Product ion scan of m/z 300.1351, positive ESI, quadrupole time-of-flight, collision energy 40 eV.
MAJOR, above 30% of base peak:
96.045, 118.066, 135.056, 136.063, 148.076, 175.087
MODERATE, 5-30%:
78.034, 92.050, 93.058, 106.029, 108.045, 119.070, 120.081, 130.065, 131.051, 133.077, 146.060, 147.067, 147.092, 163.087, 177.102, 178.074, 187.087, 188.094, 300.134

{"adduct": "[M+H]+", "candidate_formulas": "C11H20F3N3OS (-0.3 ppm), C16H17N3O3 (+2.8 ppm), C12H21F3NO2P (+5.4 ppm); 30 CHNOPSFCl formulas within 10 ppm", "formula": "C16H17N3O3", "precursor_ion": "C16H18N3O3+", "rdbe": "10", "smiles": "O=C(COc1cccnc1)NC1CCOC1c1cccnc1"}
